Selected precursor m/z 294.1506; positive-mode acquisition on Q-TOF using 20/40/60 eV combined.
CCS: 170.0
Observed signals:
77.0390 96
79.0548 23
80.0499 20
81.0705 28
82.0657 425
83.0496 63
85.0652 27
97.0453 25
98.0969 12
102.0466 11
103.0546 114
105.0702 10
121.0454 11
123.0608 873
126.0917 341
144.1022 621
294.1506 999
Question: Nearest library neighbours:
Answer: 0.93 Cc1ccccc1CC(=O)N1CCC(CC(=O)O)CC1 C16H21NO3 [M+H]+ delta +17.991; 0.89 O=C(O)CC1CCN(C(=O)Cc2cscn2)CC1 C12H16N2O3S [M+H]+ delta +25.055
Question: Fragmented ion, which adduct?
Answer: [M+H]+
Question: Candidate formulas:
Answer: C16H20FNO3 (+2.1 ppm), C13H25Cl2N3 (+2.6 ppm), C14H22F3NS (+2.8 ppm), C14H20ClN5 (+8.9 ppm); 18 CHNOPSFCl formulas within 10 ppm
Question: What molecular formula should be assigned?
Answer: C16H20FNO3
Question: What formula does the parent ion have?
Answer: C16H21FNO3+
Question: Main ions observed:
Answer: 144.1022 C7H14NO2+, 126.0917 C7H12NO+, 123.0608 C8H8F+, 103.0546 C8H7+, 83.0496 C5H7O+, 82.0657 C5H8N+, 77.0390 C6H5+
Question: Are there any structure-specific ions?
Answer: 77.0390 = phenyl
Question: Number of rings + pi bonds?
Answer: 7
Question: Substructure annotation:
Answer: carboxylic acid, amide, benzene ring, piperidine, aryl fluoride
Question: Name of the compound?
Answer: 2-{1-[2-(2-fluoro-5-methylphenyl)acetyl]piperidin-4-yl}acetic acid
Question: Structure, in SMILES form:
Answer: Cc1ccc(F)c(CC(=O)N2CCC(CC(=O)O)CC2)c1
